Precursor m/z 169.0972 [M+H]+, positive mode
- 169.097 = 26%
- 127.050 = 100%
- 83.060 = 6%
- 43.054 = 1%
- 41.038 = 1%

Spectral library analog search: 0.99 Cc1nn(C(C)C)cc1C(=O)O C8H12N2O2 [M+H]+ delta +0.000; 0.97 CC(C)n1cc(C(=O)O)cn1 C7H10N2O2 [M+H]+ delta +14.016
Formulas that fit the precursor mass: C8H12N2O2 (+0.3 ppm)
Molecular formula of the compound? C8H12N2O2
Observed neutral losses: C3H6 (propene) to 127.050
Detected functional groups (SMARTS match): carboxylic acid, pyrazole
Proposed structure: Cc1c(C(=O)O)cnn1C(C)C
Instrument: Orbitrap ID-X
Energy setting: NCE 20
